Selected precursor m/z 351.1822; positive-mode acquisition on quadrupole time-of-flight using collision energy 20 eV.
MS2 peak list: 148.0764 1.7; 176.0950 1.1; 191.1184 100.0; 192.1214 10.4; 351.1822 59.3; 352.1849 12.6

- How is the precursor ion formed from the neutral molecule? [M+H]+
- Which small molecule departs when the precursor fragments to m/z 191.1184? C9H8N2O
- Molecular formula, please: C20H22N4O2
- Hydrogen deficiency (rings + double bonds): 12
- Can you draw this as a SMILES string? Cn1c(CN2CCN(c3ccccc3O)CC2)nc2ccccc2c1=O
- Exam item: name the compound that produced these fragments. 2-{[4-(2-hydroxyphenyl)piperazin-1-yl]methyl}-3-methyl-3,4-dihydroquinazolin-4-one
